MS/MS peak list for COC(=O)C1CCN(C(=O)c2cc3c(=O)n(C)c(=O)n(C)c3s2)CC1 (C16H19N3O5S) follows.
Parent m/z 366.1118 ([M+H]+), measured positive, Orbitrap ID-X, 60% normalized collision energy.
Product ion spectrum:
	66.034(10)
	110.006(17)
	138.001(60)
	165.996(100)
	184.006(10)
	223.017(36)
